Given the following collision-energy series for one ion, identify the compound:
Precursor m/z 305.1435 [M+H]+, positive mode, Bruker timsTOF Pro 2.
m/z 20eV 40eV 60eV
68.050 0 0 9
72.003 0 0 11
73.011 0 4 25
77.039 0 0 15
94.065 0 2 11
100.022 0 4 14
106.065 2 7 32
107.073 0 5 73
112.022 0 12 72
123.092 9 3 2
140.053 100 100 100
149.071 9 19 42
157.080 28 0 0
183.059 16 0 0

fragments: 183.059 C8H11N2OS+; 157.080 C7H13N2S+; 149.071 C8H9N2O+; 140.053 C7H10NS+; 112.022 C5H6NS+; 107.073 C7H9N+; 106.065 C7H8N+; 100.022 C4H6NS+
formula: C15H20N4OS
smiles: CCC(NC(=O)NCc1ccc(C)nc1)c1nc(C)cs1
name: 3-[1-(4-methyl-1,3-thiazol-2-yl)propyl]-1-[(6-methylpyridin-3-yl)methyl]urea
